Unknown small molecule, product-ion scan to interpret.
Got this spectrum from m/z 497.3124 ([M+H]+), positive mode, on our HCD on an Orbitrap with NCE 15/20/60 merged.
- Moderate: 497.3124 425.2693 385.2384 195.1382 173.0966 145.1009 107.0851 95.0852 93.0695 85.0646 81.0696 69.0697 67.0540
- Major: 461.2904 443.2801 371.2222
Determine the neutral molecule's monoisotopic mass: 496.3036. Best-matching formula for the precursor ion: C27H45O8+. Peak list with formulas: 461.2904 C27H41O6+, 443.2801 C27H39O5+, 425.2693 C27H37O4+, 371.2222 C23H31O4+, 195.1382 C12H19O2+, 85.0646 C5H9O+, 69.0697 C5H9+, 67.0540 C5H7+. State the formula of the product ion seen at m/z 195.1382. C12H19O2+. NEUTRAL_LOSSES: H4O2 (two waters) to 461.2904. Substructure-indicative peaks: 69.0697 = prenyl cation. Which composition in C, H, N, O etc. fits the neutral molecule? C27H44O8. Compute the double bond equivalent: 6. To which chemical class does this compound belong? Lipids and lipid-like molecules > Steroids and steroid derivatives > Bile acids, alcohols and derivatives. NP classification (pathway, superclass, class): Terpenoids > Steroids. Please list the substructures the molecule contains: ketone, alcohol, steroid-type tetracycle. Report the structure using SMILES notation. CC(O)(CO)CCC(O)C(C)(O)C1CCC2(O)C3=CC(=O)C4CC(O)C(O)CC4(C)C3CCC12C.
